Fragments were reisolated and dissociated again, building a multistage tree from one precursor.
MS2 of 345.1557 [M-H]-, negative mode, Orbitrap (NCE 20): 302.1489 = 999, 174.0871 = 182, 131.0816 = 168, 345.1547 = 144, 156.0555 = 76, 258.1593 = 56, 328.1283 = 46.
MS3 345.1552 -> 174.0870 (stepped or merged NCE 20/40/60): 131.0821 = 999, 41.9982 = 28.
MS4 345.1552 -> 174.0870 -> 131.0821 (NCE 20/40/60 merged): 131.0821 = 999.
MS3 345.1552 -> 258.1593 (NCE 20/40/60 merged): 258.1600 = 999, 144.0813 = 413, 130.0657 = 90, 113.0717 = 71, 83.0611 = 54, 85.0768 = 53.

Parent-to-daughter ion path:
C17H21N4O4- -(C11H9NO)-> C6H12N3O3- -(CHNO)-> C5H11N2O2-
C17H21N4O4- -(C2HNO3)-> C15H20N3O-
Question: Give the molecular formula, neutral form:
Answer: C17H22N4O4
Question: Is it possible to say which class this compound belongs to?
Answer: Carboxylic acids and derivatives / Amino acids, peptides, and analogues
Question: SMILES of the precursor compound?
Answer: Cc1cccc2c1ccn2CC(=O)NC(CCCNC(N)=O)C(=O)O
